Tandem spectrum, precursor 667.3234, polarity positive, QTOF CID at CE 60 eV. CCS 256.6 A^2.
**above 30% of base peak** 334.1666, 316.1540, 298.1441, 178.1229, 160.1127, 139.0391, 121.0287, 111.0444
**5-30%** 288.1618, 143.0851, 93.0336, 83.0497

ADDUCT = [2M+H]+
NEUTRAL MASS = 333.1576
FORMULA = C18H23NO5
GROUPS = amide; alcohol; benzene ring; pyrrolidine
SMILES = O=C(C1=CC(O)C(O)C(O)C1)N1CCC(CO)(c2ccccc2)C1
